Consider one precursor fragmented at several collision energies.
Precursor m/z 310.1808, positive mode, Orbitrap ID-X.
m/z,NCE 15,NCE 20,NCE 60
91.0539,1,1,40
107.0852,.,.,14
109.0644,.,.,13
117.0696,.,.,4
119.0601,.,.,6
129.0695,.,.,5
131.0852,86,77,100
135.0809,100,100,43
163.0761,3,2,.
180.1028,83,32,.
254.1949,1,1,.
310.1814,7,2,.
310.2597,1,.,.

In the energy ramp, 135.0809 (C9H11O+) starts as the base peak and 131.0852 (C10H11+) ends as it.
adduct: [M+H]+
fragments: 180.1028 C10H14NO2+; 135.0809 C9H11O+; 131.0852 C10H11+; 109.0644 C7H9O+; 107.0852 C8H11+; 91.0539 C7H7+
formula: C20H23NO2
smiles: Cc1cccc(OC(C)C(=O)NC2CCCc3ccccc32)c1
name: 2-(3-methylphenoxy)-N-(1,2,3,4-tetrahydronaphthalen-1-yl)propanamide
